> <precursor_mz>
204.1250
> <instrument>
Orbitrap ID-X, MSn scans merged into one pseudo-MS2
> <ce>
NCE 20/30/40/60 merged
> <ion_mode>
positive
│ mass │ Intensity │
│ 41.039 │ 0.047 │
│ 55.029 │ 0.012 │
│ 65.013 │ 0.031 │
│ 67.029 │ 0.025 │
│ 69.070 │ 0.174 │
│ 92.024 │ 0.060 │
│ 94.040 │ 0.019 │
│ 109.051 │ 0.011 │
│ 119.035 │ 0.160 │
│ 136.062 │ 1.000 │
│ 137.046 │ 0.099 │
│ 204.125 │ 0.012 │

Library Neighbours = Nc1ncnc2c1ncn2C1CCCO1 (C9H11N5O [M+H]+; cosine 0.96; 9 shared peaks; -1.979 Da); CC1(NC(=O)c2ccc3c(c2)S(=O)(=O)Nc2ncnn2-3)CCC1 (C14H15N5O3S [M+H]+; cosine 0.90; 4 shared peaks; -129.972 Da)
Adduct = [M+H]+
Neutral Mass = 203.1171
Candidate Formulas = C7H14FN5O (-2.5 ppm), C10H13N5 (+3.1 ppm)
Formula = C10H13N5
